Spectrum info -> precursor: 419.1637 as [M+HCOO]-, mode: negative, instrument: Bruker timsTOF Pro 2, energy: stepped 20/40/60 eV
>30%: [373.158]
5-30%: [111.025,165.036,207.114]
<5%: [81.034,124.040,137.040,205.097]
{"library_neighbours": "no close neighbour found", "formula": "C20H23FN2O4", "precursor_ion": "C21H24FN2O6-", "fragments": "373.158 C20H22FN2O4-; 207.114 C11H15N2O2-; 165.036 C9H6FO2-; 111.025 C6H4FO-", "name": "N-{1-[2-(3-fluorophenoxy)propanoyl]piperidin-4-yl}-2-methylfuran-3-carboxamide", "smiles": "Cc1occc1C(=O)NC1CCN(C(=O)C(C)Oc2cccc(F)c2)CC1"}
